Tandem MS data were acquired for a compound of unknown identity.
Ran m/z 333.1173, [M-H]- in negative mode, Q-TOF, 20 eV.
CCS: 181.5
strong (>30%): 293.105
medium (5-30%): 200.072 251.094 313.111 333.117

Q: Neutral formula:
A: C16H16F2N4O2
Q: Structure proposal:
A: CC(=O)N1CCc2cc(C(=O)Nc3c(C(F)F)n[nH]c3C)ccc21
